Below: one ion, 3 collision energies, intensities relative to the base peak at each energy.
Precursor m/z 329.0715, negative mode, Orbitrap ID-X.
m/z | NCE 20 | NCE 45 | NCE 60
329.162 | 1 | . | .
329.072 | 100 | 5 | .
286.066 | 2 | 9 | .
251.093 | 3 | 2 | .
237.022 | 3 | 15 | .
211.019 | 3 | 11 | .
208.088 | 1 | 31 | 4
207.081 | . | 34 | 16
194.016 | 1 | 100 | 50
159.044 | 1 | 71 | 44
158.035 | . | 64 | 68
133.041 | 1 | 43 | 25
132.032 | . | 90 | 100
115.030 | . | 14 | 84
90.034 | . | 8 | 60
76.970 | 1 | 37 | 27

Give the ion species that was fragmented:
[M-H]-
What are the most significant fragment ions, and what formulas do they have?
237.022 C9H7N3O3S-, 208.088 C13H10N3-, 158.035 C8H4N3O-, 115.030 C7H3N2-, 90.034 C6H4N-, 76.970 CHO2S-
Which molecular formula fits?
C15H14N4O3S
Structure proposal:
CS(=O)(=O)Nc1ccc(-c2nc(Cc3cccnc3)no2)cc1
Which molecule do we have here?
N-(4-{3-[(pyridin-3-yl)methyl]-1,2,4-oxadiazol-5-yl}phenyl)methanesulfonamide
